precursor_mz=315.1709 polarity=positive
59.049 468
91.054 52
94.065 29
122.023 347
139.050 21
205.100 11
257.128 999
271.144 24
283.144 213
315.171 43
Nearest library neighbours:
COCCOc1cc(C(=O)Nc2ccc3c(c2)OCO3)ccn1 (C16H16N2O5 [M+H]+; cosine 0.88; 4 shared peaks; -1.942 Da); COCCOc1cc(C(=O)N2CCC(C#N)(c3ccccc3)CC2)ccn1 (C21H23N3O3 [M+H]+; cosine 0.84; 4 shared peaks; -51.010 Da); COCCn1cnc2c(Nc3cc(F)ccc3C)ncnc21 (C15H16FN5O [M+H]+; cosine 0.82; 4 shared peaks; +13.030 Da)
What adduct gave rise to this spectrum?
[M+H]+
Neutral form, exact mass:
314.1630
Neutral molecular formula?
C18H22N2O3
Precursor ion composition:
C18H23N2O3+
Which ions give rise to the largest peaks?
283.144 C17H19N2O2+, 257.128 C15H17N2O2+, 122.023 C6H4NO2+, 91.054 C7H7+, 59.049 C3H7O+
Can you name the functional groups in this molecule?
amide, methoxy, benzene ring, pyridine
Structural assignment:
COCCOc1cc(C(=O)NCCCc2ccccc2)ccn1
Instrument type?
Orbitrap ID-X
Collision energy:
NCE 30%
